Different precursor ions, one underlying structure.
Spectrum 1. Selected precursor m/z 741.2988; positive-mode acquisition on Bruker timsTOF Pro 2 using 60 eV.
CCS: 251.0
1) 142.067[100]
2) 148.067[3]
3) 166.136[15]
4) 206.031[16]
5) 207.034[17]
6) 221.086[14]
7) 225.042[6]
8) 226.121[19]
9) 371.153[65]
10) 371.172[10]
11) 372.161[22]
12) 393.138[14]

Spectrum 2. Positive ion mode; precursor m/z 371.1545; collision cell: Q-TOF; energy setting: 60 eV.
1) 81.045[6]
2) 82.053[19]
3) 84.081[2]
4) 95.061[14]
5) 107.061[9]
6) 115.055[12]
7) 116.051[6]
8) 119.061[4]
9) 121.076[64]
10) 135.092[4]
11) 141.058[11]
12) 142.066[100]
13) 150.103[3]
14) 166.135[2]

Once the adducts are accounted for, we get 370.1458 from 741.2988 as [2M+H]+; 370.1472 from 371.1545 as [M+H]+.
- Composition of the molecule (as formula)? C19H22N4O2S
- Determine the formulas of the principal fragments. from the [2M+H]+ precursor, 142.067 C10H8N+
- Proposed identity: N-({5H,6H,7H,8H-imidazo[1,2-a]pyridin-6-yl}methyl)-N-methyl-1-(quinolin-8-yl)methanesulfonamide
- Top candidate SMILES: CN(CC1CCc2nccn2C1)S(=O)(=O)Cc1cccc2cccnc12
